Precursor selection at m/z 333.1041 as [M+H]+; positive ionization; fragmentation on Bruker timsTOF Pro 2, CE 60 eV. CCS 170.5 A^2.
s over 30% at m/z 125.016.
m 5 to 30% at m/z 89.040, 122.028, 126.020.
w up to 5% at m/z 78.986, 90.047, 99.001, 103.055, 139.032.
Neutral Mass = 332.0961
Precursor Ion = C14H22ClN2O3S+
Fragments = 122.028 C3H8NO2S+; 89.040 C7H5+
Formula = C14H21ClN2O3S
Rdbe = 5
Groups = amide; sulfonamide; benzene ring; aryl chloride
Smiles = CC(NS(C)(=O)=O)C(=O)NC(C)(C)Cc1ccccc1Cl
